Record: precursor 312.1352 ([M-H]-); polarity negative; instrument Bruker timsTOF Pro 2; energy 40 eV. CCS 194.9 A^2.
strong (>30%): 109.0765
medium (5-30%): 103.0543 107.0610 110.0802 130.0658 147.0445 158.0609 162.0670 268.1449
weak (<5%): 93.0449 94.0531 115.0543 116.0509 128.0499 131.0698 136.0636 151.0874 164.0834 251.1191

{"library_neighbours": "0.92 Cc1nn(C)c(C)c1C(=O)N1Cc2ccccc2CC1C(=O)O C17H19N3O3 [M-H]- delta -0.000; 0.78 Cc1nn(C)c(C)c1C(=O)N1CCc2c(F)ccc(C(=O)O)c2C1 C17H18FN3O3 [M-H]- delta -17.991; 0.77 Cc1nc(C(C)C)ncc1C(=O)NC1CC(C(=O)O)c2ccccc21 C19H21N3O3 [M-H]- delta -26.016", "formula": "C17H19N3O3", "precursor_ion": "C17H18N3O3-", "fragments": "130.0658 C9H8N-; 109.0765 C6H9N2-; 103.0543 C8H7-", "groups": "carboxylic acid, amide, benzene ring, pyrazole", "smiles": "Cc1nn(C)c(C)c1C(=O)N1CCc2cccc(C(=O)O)c2C1"}
